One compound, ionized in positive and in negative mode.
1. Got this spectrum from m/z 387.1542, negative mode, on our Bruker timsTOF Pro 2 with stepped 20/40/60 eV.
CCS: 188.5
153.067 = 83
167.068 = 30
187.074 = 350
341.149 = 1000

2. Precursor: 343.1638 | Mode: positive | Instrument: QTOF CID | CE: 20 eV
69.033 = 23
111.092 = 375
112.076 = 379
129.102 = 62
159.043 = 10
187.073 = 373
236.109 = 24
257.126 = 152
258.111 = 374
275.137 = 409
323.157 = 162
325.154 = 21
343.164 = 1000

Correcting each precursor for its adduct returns 342.1560 from 387.1542 as [M+HCOO]-, 342.1565 from 343.1638 as [M+H]+.
Q: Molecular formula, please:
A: C17H21F3N2O2
Q: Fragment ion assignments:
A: from the [M+H]+ precursor, 275.137 C13H18F3N2O+, 258.111 C13H15F3NO+, 187.073 C10H10F3+, 112.076 C6H10NO+, 111.092 C6H11N2+
Q: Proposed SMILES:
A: CC(C)(C(=O)NCCNC(=O)C1CC1)c1cccc(C(F)(F)F)c1
